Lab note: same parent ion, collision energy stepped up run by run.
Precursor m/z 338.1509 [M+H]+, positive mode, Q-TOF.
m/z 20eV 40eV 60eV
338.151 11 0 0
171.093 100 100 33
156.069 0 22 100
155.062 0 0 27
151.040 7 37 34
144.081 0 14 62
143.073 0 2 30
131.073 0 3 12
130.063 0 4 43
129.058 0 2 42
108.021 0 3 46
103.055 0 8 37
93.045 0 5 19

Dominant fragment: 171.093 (C11H11N2+) at low energy, 156.069 (C10H8N2+) at high energy.
Fragments: 171.093 C11H11N2+; 156.069 C10H8N2+; 155.062 C10H7N2+; 151.040 C8H7O3+; 144.081 C10H10N+; 143.073 C10H9N+; 131.073 C9H9N+; 129.058 C9H7N+
Formula: C19H19N3O3
Smiles: COc1ccc(O)cc1C(=O)NC(C)c1ccccc1-n1cccn1
